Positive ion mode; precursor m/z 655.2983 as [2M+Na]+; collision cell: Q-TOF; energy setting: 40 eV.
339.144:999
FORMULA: C16H20N4O3
